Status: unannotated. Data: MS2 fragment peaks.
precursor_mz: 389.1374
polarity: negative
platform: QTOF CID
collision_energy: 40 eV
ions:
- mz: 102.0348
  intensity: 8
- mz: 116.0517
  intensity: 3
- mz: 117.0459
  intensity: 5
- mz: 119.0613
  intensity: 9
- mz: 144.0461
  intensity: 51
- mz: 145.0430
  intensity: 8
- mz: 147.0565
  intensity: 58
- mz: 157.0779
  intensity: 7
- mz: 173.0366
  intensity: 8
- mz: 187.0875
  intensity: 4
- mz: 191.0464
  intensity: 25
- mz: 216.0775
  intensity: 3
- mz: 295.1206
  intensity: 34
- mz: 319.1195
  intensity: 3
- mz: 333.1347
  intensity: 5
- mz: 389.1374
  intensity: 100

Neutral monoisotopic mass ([M-H]-): 389.1374 + 1.0073 = 390.1447 Da
Candidate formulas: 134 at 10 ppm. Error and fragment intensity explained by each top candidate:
C15H21F3N6OS -0.7 ppm, 100%
C17H19FN6O4 -1.3 ppm, 100%
C11H20FN10O3P +1.4 ppm, 99%
C20H18N6O3 +1.6 ppm, 100%
Candidate C20H18N6O3 preferred (+1.6 ppm, RDBE 15); candidates such as C17H19FN6O4 achieve the same coverage only with more heteroatom kinds.
Peak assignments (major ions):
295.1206 C16H15N4O2-, loss of C4H2N2O
147.0565 C8H7N2O-, loss of C12H10N4O2
145.0430 C8H5N2O-, loss of C12H12N4O2
144.0461 C9H6NO-, loss of C11H11N5O2
102.0348 C7H4N-, loss of C13H13N5O3
Formula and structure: C20H18N6O3; C1CN(C(=O)c2cnn(-c3ccc(=O)[nH]n3)c2C)CC(c2cccc(C#N)c2)O1
